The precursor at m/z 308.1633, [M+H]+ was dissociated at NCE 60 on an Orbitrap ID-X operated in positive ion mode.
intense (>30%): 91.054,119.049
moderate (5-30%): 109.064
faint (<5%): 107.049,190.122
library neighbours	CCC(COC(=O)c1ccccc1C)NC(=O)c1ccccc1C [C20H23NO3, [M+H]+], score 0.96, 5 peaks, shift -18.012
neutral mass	307.1572
candidate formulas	C15H22ClN5 (-1.1 ppm), C13H26NO5P (+3.8 ppm), C20H21NO2 (-3.9 ppm), C11H23FN5O2P (-4.3 ppm); 14 CHNOPSFCl formulas within 5 ppm
formula	C20H21NO2
rdbe	11
smiles	O(C(=O)c1cccc(C)c1)c1ccc2c(c1)C(C)=CC(C)(C)N2
